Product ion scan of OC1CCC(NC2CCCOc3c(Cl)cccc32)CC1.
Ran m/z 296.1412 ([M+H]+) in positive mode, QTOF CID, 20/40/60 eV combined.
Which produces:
* 181.042[100]
* 146.073[73]
* 145.065[42]
* 116.107[30]
* 131.050[28]
* 125.016[27]
* 117.070[22]
